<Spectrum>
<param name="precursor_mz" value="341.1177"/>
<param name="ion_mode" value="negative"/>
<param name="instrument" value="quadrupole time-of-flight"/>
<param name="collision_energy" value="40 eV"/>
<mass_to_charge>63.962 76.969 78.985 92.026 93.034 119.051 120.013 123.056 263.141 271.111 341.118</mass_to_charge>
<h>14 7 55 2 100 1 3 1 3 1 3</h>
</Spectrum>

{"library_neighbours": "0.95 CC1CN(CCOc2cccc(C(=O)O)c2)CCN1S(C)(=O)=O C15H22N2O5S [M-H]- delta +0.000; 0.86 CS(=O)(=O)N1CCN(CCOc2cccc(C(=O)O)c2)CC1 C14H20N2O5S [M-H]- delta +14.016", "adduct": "[M-H]-", "formula": "C15H22N2O5S", "rdbe": "6", "groups": "carboxylic acid, tertiary amine, sulfonamide, benzene ring", "smiles": "CS(=O)(=O)N1CCCN(CCOc2cccc(C(=O)O)c2)CC1"}
